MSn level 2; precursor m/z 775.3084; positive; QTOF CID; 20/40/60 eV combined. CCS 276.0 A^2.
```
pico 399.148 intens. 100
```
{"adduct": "[2M+Na]+", "formula": "C23H21FN2O2"}
